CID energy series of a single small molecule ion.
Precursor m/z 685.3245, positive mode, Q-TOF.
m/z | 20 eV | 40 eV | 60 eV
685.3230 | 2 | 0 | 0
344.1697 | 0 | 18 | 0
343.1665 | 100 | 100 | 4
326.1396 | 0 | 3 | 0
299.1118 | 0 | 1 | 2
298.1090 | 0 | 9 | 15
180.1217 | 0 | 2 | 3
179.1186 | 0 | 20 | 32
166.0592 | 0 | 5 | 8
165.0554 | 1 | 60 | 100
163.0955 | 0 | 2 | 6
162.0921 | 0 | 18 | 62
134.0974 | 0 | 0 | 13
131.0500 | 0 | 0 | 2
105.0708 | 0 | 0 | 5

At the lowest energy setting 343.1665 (C19H23N2O4+) is the base peak; at the highest, 165.0554 (C9H9O3+) is.
{"adduct": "[2M+H]+", "formula": "C19H22N2O4", "smiles": "COc1cc(C)cc(C(=O)NCc2ccc(C(=O)N(C)C)cc2)c1O"}
